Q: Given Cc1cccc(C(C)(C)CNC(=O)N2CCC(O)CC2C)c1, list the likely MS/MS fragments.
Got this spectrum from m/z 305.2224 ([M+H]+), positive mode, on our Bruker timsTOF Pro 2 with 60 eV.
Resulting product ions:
MINOR, 0-5% at m/z 69.0697 [C5H9+], 96.0811 [C6H10N+], 117.0697 [C9H9+].
MODERATE, 5-30% at m/z 70.0650 [C4H8N+], 77.0383 [C6H5+], 81.0697 [C6H9+], 91.0545 [C7H7+], 103.0546, 119.0859 [C9H11+].
MAJOR, 30-100% at m/z 79.0542 [C6H7+], 98.0967 [C6H12N+], 105.0703.
Ion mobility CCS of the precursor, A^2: 175.3
